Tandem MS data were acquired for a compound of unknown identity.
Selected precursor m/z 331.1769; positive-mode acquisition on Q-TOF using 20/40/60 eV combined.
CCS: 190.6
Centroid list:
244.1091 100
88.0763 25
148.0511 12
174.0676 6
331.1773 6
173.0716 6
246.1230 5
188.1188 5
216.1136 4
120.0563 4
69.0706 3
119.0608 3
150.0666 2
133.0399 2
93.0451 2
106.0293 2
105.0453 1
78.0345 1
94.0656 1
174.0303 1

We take [M+H]+, so the intact neutral weighs 331.1769 - 1.0073 = 330.1696 Da.
My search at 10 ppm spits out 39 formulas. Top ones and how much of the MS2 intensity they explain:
C17H22N4O3 +1.3 ppm, 100%
C15H27N2O4P -3.7 ppm, 93%
C11H23N8O2P +4.4 ppm, 96%
C10H19FN10O2 +6.0 ppm, 96%
C13H18N10O +9.4 ppm, 100%
Fragments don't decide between C17H22N4O3 and C13H18N10O here. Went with C17H22N4O3 (+1.3 ppm, RDBE 9).
Taking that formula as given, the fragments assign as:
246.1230 C13H16N3O2+, loss of C4H7NO
244.1091 C13H14N3O2+, loss of morpholine (C4H9NO)
188.1188 C11H14N3+, loss of C6H9NO3
174.0676 C9H8N3O+, loss of C8H15NO2
173.0716 C10H9N2O+, loss of C7H14N2O2
148.0511 C7H6N3O+, loss of C10H17NO2
88.0763 C4H10NO+, loss of C13H13N3O2
Spectrum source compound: o1nc(-c2cc(CN3CCOCC3)c[nH]c2=O)nc1C(C)C1CC1, C17H22N4O3.
